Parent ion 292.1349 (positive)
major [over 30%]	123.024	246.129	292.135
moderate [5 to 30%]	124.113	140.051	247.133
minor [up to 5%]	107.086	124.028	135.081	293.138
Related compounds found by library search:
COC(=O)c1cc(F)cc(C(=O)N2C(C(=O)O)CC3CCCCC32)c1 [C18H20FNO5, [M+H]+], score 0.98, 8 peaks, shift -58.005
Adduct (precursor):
[M+H]+
Candidate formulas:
C16H18FNO3 (+1.9 ppm), C13H19F2NO4 (-2.0 ppm), C14H20F3NS (+2.6 ppm), C11H22ClN5S (-2.8 ppm); 22 CHNOPSFCl formulas within 10 ppm
Neutral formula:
C16H18FNO3
Annotated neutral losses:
CH2O2 (formic acid (or H2O + CO)) to 246.129
Groups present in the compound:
carboxylic acid, amide, benzene ring, pyrrolidine, aryl fluoride
Please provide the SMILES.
Fc1cccc(C(=O)N2C(C(=O)O)CC3CCCCC32)c1
Instrument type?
Bruker timsTOF Pro 2
Collision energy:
20 eV
Collision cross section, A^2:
164.0
